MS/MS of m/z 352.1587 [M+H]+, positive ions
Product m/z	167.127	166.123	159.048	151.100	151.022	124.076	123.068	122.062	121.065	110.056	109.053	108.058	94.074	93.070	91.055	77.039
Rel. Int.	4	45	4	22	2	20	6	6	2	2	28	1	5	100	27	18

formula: C18H25NO4S
fragments: 166.123 C10H16NO+; 151.100 C9H13NO+; 124.076 C7H10NO+; 123.068 C7H9NO+; 109.053 C6H7NO+; 93.070 C7H9+; 91.055 C7H7+; 77.039 C6H5+
smiles: CC(C)Oc1ccc(N(C)C(=O)C2CC23CCS(=O)(=O)CC3)cc1
instrument: Bruker timsTOF Pro 2
collision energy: 40 eV
ccs: 185.5
